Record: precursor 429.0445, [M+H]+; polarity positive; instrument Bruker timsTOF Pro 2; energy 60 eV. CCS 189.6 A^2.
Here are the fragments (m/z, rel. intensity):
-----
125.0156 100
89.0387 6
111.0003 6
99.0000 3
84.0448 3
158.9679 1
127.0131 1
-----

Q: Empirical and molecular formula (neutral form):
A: C18H18Cl2N2O4S
Q: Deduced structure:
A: O=C(NCc1ccccc1Cl)C1CN(S(=O)(=O)c2ccccc2Cl)CCO1
